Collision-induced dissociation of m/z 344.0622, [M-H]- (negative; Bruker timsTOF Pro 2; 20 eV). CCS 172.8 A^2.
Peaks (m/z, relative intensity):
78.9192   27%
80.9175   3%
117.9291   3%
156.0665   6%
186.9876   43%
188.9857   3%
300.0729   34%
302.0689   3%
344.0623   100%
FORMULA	C13H20BrN3O3
SMILES	CCC(C)C(NC(=O)c1[nH]nc(C(C)C)c1Br)C(=O)O
